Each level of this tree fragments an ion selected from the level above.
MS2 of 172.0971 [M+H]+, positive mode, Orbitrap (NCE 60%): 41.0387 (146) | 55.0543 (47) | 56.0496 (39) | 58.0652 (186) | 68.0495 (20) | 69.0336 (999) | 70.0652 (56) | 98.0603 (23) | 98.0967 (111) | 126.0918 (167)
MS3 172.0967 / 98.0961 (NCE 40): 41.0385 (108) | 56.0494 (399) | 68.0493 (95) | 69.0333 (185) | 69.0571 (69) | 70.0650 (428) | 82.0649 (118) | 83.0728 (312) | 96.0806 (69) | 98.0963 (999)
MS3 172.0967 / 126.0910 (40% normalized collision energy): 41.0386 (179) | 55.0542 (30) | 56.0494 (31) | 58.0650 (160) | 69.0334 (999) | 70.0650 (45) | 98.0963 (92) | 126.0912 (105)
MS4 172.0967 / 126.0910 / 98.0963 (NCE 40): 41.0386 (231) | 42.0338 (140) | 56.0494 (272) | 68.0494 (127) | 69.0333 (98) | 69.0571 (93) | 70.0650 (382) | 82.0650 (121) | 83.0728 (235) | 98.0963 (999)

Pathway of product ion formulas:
C8H14NO3+, minus C2H2O3 gives C6H12N+
C8H14NO3+, minus CH2O2 gives C7H12NO+, minus CO gives C6H12N+
From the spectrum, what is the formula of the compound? C8H13NO3. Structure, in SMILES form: O=C1CCCN1C(CC)C(=O)O.
